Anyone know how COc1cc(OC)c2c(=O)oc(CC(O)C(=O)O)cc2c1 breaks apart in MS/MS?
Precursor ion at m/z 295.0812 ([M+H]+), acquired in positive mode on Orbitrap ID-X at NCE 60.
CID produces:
high [>30%] at m/z 149.060 [C9H9O2+].
mid [5-30%] at m/z 145.065 [C10H9O+]	177.055 [C10H9O3+]	178.063 [C10H10O3+]	205.050 [C11H9O4+].
low [<5%] at m/z 115.054	119.049	121.065	131.049 [C9H7O+]	147.044 [C9H7O2+]	151.075	161.060 [C10H9O2+]	162.067 [C10H10O2+]	163.075 [C10H11O2+]	175.076 [C11H11O2+]	191.071 [C11H11O3+]	193.086 [C11H13O3+]	203.071 [C12H11O3+]	206.058 [C11H10O4+]	220.074 [C12H12O4+].
